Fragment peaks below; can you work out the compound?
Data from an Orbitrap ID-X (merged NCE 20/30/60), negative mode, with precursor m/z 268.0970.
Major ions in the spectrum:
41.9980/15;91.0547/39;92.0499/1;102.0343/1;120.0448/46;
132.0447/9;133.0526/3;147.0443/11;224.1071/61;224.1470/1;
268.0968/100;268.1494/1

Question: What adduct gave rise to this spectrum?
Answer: [M-H]-
Question: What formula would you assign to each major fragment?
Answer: 224.1071 C15H14NO-, 147.0443 C9H7O2-, 133.0526 C8H7NO-, 132.0447 C8H6NO-, 120.0448 C7H6NO-, 91.0547 C7H7-, 41.9980 CNO-
Question: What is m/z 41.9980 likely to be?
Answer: CNO-
Question: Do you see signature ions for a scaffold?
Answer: 41.9980 = cyanate
Question: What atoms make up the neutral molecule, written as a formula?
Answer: C16H15NO3
Question: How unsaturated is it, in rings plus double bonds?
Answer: 10
Question: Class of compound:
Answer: Organic acids and derivatives / Carboxylic acids and derivatives
Question: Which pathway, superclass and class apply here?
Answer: Amino acids and Peptides / Small peptides
Question: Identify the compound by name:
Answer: N-Benzoyl-l-phenylalanine
Question: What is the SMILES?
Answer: O=C(NC(Cc1ccccc1)C(=O)O)c1ccccc1
Question: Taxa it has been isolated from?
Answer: Penicillium brevicompactum
